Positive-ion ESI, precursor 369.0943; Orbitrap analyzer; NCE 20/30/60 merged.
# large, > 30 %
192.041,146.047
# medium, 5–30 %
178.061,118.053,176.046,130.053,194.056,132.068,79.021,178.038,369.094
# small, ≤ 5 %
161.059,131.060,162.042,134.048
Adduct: [M+H]+
Neutral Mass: 368.0869
Formula: C16H12N6O5
Precursor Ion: C16H13N6O5+
Fragments: 194.056 C8H8N3O3+, 192.041 C8H6N3O3+, 178.061 C8H8N3O2+, 176.046 C8H6N3O2+, 146.047 C8H6N2O+, 132.068 C8H8N2+, 130.053 C8H6N2+, 118.053 C7H6N2+
Class: Organoheterocyclic compounds / Benzimidazoles
Smiles: O=[N+]([O-])c1ccc2nc(COCc3nc4ccc([N+](=O)[O-])cc4[nH]3)[nH]c2c1
